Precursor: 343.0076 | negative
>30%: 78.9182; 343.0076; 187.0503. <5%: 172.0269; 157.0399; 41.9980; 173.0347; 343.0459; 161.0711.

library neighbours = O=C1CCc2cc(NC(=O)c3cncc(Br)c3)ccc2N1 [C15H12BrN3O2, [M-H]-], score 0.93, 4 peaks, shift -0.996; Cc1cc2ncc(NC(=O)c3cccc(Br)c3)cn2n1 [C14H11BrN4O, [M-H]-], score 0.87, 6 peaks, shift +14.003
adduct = [M-H]-
formula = C16H13BrN2O2
precursor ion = C16H12BrN2O2-
fragments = 187.0503 C10H7N2O2-; 172.0269 C9H4N2O2-; 78.9182 Br-
smiles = CN1C(=O)Cc2cc(NC(=O)c3cccc(Br)c3)ccc21
instrument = Orbitrap ID-X
collision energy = stepped or merged NCE 20/45/60
